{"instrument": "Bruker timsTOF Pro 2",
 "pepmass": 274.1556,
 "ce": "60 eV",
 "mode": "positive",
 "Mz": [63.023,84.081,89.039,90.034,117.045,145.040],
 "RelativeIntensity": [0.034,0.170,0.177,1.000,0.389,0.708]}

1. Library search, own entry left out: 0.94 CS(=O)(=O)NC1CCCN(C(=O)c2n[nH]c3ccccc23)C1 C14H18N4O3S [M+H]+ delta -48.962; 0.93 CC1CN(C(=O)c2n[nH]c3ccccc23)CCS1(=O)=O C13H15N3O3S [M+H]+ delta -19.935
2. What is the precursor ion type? [M+H]+
3. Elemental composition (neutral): C15H19N3O2
4. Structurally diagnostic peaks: 84.081 = tetrahydropyridinium (piperidine type)
5. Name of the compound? 3-(3-ethoxypiperidine-1-carbonyl)-1H-indazole
6. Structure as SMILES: CCOC1CCCN(C(=O)c2n[nH]c3ccccc23)C1
